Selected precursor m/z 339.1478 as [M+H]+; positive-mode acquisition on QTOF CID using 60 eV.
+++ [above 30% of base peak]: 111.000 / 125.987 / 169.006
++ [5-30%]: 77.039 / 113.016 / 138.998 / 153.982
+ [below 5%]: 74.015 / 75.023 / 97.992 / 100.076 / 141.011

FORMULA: C17H23ClN2O3
SMILES: c1cc(C(=O)N2CCC(CN3CCOCC3)C2)c(OC)cc1Cl
NAME: 4-{[1-(4-chloro-2-methoxybenzoyl)pyrrolidin-3-yl]methyl}morpholine
